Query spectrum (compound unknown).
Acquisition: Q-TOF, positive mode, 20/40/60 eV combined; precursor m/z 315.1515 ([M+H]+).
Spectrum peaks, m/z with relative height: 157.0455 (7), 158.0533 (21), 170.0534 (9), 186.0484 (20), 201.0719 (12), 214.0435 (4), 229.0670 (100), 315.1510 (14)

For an [M+H]+ ion, the uncharged species has mass 315.1515 - 1.0073 = 314.1442 Da.
A 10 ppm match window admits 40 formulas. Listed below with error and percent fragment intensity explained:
C9H21F2N6O2P +3.4 ppm, 69%
C12H27ClN2O3S +3.6 ppm, 88%
C18H19FN2O2 +3.7 ppm, 100%
C11H27N2O4PS +4.2 ppm, 88%
C8H17F3N8O2 +5.0 ppm, 65%
Evidence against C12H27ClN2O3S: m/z 158.0533 is matched only by C11H7F+ from C18H19FN2O2.
The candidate C18H19FN2O2 wins on explained fragment intensity; error +3.7 ppm, RDBE 10.
Peak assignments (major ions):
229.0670 C14H10FO2+, loss of C4H10N2
201.0719 C13H10FO+, loss of C5H10N2O
186.0484 C12H7FO+, loss of C6H13N2O
170.0534 C12H7F+, loss of C6H13N2O2
158.0533 C11H7F+, loss of C7H13N2O2
Observed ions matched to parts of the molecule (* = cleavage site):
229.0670 *C(=O)c1ccc(-c2ccc(OC)cc2)cc1F
201.0719 *c1ccc(-c2ccc(OC)cc2)cc1F
186.0484 *Oc1ccc(-c2ccc(*)c(F)c2)cc1
170.0534 *c1ccc(-c2ccc(*)c(F)c2)cc1
What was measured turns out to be COc1ccc(-c2ccc(C(=O)N3CCC(N)C3)c(F)c2)cc1, i.e. C18H19FN2O2.
